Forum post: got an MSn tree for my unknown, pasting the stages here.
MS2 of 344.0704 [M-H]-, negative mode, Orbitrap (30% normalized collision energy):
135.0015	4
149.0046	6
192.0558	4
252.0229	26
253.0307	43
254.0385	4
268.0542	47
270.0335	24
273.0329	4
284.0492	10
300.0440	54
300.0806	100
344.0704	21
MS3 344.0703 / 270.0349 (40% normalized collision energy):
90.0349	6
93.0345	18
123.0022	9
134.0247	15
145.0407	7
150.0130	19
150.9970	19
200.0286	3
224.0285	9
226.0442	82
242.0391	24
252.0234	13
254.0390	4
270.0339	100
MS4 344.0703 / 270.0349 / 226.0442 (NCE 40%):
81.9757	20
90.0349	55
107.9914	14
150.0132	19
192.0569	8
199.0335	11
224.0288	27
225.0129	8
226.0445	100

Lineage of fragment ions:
C16H14N3O4S-, minus C3H6O2 gives C13H8N3O2S-, minus CO2 gives C12H8N3S-
- Deduce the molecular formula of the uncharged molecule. C16H15N3O4S
- Structural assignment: COc1ccc(CNc2ncnc3c(C(=O)O)csc23)c(OC)c1
